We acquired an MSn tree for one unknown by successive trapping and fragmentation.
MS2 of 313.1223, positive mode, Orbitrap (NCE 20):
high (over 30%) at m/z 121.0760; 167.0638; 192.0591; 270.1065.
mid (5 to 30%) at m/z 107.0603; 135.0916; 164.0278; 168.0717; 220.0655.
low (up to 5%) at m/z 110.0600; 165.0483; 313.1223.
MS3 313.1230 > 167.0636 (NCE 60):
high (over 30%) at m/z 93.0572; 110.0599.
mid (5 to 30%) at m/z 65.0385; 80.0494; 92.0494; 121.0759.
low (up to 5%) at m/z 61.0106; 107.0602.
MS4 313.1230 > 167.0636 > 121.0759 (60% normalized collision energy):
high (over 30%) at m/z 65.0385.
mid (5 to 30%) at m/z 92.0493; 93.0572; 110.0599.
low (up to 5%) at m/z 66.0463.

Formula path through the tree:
C15H17N6S+ -(C7H6N4)-> C8H11N2S+ -(CH2S)-> C7H9N2+
1. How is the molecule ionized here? [M+H]+
2. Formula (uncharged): C15H16N6S
3. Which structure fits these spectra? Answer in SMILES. c1ccc(-n2nnnc2SCCNCc2ccccn2)cc1
